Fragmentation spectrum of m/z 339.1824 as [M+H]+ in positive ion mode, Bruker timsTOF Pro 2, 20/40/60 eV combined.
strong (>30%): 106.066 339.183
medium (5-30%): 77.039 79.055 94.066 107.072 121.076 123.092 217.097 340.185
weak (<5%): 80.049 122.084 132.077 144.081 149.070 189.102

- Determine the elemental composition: C19H22N4O2
- Detected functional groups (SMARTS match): amide; pyridine
- SMILES: C1(C(=O)NCc2ccncc2C)CC1C(=O)NCc1ccncc1C
